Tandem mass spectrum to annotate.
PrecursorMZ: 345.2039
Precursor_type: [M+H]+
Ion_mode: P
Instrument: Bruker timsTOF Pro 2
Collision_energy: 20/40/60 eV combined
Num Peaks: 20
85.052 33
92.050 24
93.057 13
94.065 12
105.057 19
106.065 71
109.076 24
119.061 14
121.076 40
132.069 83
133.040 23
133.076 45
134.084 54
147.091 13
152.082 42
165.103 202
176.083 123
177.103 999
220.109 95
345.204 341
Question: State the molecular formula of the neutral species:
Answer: C17H24N6O2
Question: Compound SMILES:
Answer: Cn1cc(CCNC(=O)NCc2ccc(N3CCOCC3)nc2)cn1
